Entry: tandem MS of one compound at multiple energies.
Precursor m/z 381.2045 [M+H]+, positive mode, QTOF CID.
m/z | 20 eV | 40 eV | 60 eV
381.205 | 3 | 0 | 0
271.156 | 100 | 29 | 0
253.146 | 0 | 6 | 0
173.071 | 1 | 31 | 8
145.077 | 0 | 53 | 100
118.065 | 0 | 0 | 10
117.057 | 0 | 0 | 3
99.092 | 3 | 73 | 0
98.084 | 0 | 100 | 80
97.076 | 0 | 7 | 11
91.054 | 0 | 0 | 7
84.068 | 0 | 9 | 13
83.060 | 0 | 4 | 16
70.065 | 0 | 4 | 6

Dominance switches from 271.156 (C15H19N4O+) to 145.077 (C9H9N2+) across the collision energy range.
- Write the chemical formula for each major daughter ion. 271.156 C15H19N4O+, 173.071 C10H9N2O+, 145.077 C9H9N2+, 99.092 C5H11N2+, 98.084 C5H10N2+, 97.076 C5H9N2+, 84.068 C4H8N2+, 83.060 C4H7N2+
- What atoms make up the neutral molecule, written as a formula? C20H24N6O2
- Structure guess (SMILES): CN1CCN(C(=O)Cc2nn(C)c3ccccc23)CC1c1nc(C2CC2)no1
